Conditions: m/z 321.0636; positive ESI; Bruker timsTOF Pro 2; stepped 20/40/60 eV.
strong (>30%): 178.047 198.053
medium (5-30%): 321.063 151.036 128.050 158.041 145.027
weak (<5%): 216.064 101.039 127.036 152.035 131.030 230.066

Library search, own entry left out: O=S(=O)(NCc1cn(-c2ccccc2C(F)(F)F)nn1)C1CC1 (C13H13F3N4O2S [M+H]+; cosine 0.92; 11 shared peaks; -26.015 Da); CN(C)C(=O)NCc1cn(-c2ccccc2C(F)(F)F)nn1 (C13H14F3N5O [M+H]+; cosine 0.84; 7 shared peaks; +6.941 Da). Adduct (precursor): [M+H]+. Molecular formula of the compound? C11H11F3N4O2S. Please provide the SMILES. CS(=O)(=O)NCc1cn(-c2ccccc2C(F)(F)F)nn1. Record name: N-({1-[2-(trifluoromethyl)phenyl]-1H-1,2,3-triazol-4-yl}methyl)methanesulfonamide.
